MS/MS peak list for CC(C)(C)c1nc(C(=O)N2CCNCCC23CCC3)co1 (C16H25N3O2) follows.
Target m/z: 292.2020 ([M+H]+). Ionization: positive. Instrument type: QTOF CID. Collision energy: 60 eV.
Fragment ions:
79.054:9 95.024:81 96.008:100 96.081:8 139.051:25 151.087:37 152.071:21 195.114:21
